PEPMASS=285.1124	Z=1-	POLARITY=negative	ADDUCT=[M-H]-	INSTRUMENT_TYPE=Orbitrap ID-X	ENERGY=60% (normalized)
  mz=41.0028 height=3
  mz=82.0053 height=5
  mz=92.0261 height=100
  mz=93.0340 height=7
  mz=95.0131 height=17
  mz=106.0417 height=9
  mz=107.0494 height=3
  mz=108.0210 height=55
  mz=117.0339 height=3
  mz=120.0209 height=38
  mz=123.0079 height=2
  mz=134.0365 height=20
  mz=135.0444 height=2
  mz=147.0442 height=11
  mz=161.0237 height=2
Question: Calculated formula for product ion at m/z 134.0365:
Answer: C8H6O2-
Question: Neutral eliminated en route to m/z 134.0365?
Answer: C9H11O2
Question: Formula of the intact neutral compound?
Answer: C17H18O4
Question: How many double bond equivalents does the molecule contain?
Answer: 9
Question: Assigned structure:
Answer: COc1cccc(OC)c1CCC(=O)c1ccc(O)cc1
Question: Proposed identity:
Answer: Cochinchinenin A
